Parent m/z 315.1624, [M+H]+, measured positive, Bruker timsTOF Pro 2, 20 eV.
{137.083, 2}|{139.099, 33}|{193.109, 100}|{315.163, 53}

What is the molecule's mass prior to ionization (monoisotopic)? 314.1543
Formulas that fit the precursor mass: C14H28F2OS2 (+0.5 ppm), C17H19FN4O (+2.7 ppm), C15H29Cl2FO (-9.0 ppm); 34 CHNOPSFCl formulas within 10 ppm
State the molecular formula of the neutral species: C17H19FN4O
For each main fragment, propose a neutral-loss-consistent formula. 193.109 C9H13N4O+
SMILES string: Fc1ccc(C2CCC2C(=O)N2CCC(c3nnc[nH]3)C2)cc1
